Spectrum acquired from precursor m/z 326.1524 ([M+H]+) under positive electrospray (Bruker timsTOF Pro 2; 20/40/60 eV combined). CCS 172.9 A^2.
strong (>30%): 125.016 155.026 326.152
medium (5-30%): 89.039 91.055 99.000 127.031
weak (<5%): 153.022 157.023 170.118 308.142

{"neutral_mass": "325.1445", "formula": "C17H24ClNO3", "smiles": "COc1ccc(Cl)cc1CN1CCCC1C1COCCC1O"}
